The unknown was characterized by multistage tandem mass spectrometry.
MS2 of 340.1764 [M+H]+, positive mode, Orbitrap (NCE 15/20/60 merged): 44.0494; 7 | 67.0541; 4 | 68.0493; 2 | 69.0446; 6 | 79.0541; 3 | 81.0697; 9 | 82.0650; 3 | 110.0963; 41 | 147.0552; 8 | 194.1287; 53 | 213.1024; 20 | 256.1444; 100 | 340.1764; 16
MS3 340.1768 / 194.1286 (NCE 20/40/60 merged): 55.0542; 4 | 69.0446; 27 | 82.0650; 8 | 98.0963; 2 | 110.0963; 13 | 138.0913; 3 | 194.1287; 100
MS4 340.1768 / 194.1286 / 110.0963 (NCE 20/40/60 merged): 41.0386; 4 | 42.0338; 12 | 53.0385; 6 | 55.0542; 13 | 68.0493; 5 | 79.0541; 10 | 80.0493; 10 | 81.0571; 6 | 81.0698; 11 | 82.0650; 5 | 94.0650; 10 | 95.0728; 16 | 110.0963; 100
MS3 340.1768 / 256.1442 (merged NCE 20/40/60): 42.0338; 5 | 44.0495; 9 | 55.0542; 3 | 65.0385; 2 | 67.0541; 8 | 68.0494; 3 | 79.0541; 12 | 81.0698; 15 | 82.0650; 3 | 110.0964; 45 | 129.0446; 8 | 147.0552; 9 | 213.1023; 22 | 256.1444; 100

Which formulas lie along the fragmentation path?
C18H22N5O2+, minus C8H6N2O gives C10H16N3O+, minus C3H4N2O gives C7H12N+
C18H22N5O2+, minus C3H4N2O gives C15H18N3O+
1. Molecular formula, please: C18H21N5O2
2. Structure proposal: Cc1noc(CN2CCC(Cn3cnc4ccccc4c3=O)CC2)n1
